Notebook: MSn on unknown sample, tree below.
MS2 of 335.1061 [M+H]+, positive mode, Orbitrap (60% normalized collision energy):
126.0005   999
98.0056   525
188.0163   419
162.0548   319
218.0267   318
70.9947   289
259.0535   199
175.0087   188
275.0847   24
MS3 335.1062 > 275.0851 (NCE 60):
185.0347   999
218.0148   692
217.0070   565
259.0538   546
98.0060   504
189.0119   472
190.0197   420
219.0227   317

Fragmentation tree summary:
C16H19N2O4S+ -(C2H4O2)-> C14H15N2O2S+
- Molecular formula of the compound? C16H18N2O4S
- Structure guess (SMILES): COCc1ncsc1C(=O)N1CC(C)Oc2ccc(OC)cc21
